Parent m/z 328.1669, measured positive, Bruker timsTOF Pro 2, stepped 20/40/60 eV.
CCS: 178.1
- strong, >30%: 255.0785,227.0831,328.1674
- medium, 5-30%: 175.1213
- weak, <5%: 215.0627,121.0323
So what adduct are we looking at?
[M+Na]+
Monoisotopic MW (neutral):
305.1773
Possible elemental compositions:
C21H23NO (-0.9 ppm), C13H27N3O3S (+1.2 ppm), C15H25F2NO3 (-8.4 ppm), C13H24FN3O4 (+8.5 ppm); 14 CHNOPSFCl formulas within 10 ppm
Provide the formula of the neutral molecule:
C13H27N3O3S
Annotated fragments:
255.0785 C9H16N2NaO3S+; 227.0831 C8H16N2NaO2S+; 175.1213 C9H16N2Na+
Write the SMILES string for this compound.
N(C(C)C(=O)N1CCCCC1C)S(=O)(=O)N(CC)CC
